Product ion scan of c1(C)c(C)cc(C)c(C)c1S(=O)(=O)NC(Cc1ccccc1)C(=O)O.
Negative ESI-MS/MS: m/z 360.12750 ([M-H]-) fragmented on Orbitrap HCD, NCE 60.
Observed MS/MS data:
"Product m/z","height"
"63.96165","100"
"133.10102","11"
"78.97249","7"
"212.07370","6"
"197.06224","5"
